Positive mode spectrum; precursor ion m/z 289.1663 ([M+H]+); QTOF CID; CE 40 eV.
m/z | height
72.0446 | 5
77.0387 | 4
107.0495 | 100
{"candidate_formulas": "C8H20N10S (-1.0 ppm), C15H20N4O2 (+1.4 ppm), C13H25N2O3P (-4.4 ppm), C10H20F4N4O (+5.9 ppm), C13H19F3N4 (+9.9 ppm); 15 CHNOPSFCl formulas within 10 ppm", "formula": "C15H20N4O2", "precursor_ion": "C15H21N4O2+", "groups": "amide, phenol, benzene ring", "smiles": "CC(CCc1ccc(O)cc1)NC(=O)CCn1ccnn1"}
